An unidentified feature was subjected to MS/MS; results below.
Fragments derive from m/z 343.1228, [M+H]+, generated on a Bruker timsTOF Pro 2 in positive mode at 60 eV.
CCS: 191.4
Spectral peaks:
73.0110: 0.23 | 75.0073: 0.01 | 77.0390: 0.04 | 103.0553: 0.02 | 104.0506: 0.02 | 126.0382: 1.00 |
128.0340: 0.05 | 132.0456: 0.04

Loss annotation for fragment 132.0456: C9H13N3OS
What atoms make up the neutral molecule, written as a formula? C17H18N4O2S
Any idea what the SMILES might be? Cc1csc(C(C)NC(=O)N2CC(Oc3ccc(C#N)cc3)C2)n1
State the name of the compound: 3-(4-cyanophenoxy)-N-[1-(4-methyl-1,3-thiazol-2-yl)ethyl]azetidine-1-carboxamide
